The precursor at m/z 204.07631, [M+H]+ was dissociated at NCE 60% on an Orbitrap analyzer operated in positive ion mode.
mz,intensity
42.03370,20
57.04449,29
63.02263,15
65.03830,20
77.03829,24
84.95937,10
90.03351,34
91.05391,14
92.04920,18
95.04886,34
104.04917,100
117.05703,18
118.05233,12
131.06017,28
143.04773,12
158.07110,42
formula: C10H9N3O2
smiles: Cn1cnc(-c2ccc(C(=O)O)cc2)n1
name: 4-(1-methyl-1H-1,2,4-triazol-3-yl)benzoic acid
